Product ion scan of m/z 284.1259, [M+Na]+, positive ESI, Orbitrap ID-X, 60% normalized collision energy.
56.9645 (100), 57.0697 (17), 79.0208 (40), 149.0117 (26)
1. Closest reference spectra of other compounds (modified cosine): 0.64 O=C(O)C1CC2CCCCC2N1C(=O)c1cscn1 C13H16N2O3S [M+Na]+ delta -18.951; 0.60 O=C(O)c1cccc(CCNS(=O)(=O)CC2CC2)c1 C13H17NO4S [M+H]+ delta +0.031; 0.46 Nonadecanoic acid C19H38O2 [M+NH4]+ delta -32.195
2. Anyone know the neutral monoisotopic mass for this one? 261.1365
3. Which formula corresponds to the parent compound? C15H19NO3
4. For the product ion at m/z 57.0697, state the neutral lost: C11H10NNaO3
5. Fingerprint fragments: 57.0697 = butyl cation
6. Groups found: carboxylic acid, amide, benzene ring
7. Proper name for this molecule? 1-(2-methylbenzamido)cyclohexane-1-carboxylic acid
8. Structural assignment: Cc1ccccc1C(=O)NC1(C(=O)O)CCCCC1
